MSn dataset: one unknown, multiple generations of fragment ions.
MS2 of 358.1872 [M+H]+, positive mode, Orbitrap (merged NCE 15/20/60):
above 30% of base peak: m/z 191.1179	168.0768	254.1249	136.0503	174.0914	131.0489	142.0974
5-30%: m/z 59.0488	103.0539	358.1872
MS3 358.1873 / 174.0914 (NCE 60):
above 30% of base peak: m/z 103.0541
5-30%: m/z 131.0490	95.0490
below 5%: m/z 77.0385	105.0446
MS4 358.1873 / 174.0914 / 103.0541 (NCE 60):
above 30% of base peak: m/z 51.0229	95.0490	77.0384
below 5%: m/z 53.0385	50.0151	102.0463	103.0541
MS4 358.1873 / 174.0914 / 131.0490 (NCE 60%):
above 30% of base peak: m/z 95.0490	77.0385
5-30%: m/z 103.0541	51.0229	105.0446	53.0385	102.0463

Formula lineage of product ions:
C18H24N5O3+, minus C7H12N4O2 gives C11H12NO+, minus C3H5NO gives C8H7+
C18H24N5O3+, minus C7H12N4O2 gives C11H12NO+, minus C2H5N gives C9H7O+
What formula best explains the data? C18H23N5O3. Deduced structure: COCCn1ccc(NC(=O)N2CCNC(=O)CC2c2ccccc2)n1.
